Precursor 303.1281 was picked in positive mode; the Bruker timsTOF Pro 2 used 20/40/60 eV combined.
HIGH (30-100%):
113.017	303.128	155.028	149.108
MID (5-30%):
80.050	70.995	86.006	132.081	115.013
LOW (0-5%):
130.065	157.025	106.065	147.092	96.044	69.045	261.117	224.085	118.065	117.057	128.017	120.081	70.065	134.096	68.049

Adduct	[M+H]+
Neutral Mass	302.1201
Precursor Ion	C15H19N4OS+
Fragments	155.028 C6H7N2OS+; 149.108 C9H13N2+; 113.017 C4H5N2S+
Formula	C15H18N4OS
Rdbe	9
Groups	amide; tertiary amine; pyridine; pyrrolidine; thiazole
Smiles	CC(=O)Nc1nc(CN2CCCC2c2cccnc2)cs1
Name	N-(4-{[2-(pyridin-3-yl)pyrrolidin-1-yl]methyl}-1,3-thiazol-2-yl)acetamide
